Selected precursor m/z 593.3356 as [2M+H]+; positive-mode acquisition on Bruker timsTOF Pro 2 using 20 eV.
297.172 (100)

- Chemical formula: C17H20N4O
- Which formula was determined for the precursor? C34H41N8O2+
- Assigned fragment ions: 297.172 C17H21N4O+
